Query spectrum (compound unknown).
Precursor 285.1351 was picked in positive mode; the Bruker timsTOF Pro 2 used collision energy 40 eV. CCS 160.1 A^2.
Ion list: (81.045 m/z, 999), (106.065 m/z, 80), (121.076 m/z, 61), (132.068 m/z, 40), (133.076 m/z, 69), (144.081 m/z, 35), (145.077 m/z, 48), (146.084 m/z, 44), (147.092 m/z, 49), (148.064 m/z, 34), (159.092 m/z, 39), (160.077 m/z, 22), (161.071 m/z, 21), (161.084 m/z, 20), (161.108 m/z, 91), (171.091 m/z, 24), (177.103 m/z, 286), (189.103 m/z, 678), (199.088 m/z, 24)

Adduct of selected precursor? [M+H]+. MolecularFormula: C15H16N4O2. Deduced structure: C1CC(=O)N(c2cccc(NC(=O)Cn3cccn3)c2)C1.
